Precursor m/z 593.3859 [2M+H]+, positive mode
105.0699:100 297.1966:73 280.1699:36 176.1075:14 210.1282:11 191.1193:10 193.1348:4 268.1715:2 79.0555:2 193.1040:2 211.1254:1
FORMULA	C19H24N2O
FRAGMENTS	297.1966 C19H25N2O+, 280.1699 C19H22NO+, 210.1282 C15H16N+, 176.1075 C11H14NO+, 105.0699 C8H9+
SMILES	c1c(CNCc2ccc(C)cc2)cccc1NC(=O)CCC
INSTRUMENT	Bruker timsTOF Pro 2
COLLISION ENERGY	40 eV
CCS	242.3
